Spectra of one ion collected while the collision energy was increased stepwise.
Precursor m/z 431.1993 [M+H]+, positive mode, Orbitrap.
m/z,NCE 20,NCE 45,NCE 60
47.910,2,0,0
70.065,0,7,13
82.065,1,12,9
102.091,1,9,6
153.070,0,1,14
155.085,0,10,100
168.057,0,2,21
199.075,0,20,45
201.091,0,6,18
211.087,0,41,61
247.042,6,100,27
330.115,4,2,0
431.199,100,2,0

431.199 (C23H31N2O4S+) rules the low-energy spectrum, and 155.085 (C12H11+) rules the high-energy one.
MolecularFormula:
C23H30N2O4S
Annotation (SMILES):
COC1CCN(C2CCN(S(=O)(=O)c3ccc(Oc4cccc(C)c4)cc3)CC2)C1
